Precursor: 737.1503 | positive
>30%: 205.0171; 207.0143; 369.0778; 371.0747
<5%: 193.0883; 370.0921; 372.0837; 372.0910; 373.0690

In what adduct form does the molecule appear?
[2M+H]+
Candidate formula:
C15H17ClN4O3S
Structure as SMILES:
CS(=O)(=O)NC1CCN(C(=O)c2cnn(-c3ccc(Cl)cc3)c2)C1
MS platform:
Bruker timsTOF Pro 2
Energy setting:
stepped 20/40/60 eV
Collision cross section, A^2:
250.7
